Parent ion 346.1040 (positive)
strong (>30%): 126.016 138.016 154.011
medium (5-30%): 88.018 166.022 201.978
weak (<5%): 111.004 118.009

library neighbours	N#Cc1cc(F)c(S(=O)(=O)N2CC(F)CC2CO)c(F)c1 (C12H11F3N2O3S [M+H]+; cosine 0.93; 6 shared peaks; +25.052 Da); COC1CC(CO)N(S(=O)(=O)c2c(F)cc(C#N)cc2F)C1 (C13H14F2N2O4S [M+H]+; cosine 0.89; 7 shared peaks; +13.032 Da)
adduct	[M+H]+
neutral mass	345.0959
candidate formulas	C14H17F2N3O3S (+2.5 ppm), C19H20ClNOS (+3.8 ppm), C16H24ClNOS2 (-6.0 ppm), C11H21FNO8P (-6.3 ppm), C13H19N3O6S (-7.9 ppm); 80 CHNOPSFCl formulas within 10 ppm
formula	C14H17F2N3O3S
rdbe	7
smiles	c1c(C#N)cc(F)c(S(=O)(=O)N(CC)CC(=O)NC(C)C)c1F
instrument	Bruker timsTOF Pro 2
collision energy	60 eV
ccs	176.2
